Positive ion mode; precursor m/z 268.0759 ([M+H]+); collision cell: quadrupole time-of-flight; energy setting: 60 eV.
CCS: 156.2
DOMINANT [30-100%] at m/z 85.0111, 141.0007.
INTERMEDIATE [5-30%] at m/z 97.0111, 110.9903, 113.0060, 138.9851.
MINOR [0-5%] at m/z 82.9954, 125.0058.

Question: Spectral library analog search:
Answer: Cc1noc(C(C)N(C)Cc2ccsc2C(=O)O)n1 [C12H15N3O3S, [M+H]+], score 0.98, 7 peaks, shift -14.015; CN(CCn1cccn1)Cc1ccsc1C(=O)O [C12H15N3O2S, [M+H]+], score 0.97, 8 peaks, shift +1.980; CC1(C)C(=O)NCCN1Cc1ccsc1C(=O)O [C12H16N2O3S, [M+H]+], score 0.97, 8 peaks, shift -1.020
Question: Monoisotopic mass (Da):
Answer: 267.0678
Question: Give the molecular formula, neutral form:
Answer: C11H13N3O3S
Question: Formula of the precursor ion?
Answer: C11H14N3O3S+
Question: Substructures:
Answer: carboxylic acid, tertiary amine, thiophene
Question: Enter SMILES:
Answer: c1(CN(C)Cc2nc(C)no2)ccsc1C(=O)O
